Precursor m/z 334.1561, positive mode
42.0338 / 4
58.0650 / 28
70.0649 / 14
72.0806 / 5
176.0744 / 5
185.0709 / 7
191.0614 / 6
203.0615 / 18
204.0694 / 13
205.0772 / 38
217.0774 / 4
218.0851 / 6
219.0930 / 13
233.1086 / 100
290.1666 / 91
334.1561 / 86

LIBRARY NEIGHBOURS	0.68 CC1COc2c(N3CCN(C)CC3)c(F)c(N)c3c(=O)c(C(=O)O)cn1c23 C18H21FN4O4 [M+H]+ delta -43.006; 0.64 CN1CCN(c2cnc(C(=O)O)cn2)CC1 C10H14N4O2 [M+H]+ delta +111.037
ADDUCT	[M+H]+
FORMULA	C17H20FN3O3
PRECURSOR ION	C17H21FN3O3+
NEUTRAL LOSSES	CO2 (carbon dioxide) to 290.1666
SMILES	C1CN(c2cc3c(cc2F)c(=O)c(C(=O)O)cn3CC)CCN1C
NAME	Pefloxacin
INSTRUMENT	Orbitrap ID-X, MSn scans merged into one pseudo-MS2
COLLISION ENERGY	NCE 20/30/40/45/60 merged
